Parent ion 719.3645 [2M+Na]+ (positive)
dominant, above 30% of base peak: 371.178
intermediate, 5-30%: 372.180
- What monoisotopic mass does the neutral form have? 348.1871
- Assigned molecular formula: C19H28N2O2S
- Instrument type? Bruker timsTOF Pro 2
- Collision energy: 20 eV
- Collision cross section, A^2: 243.5
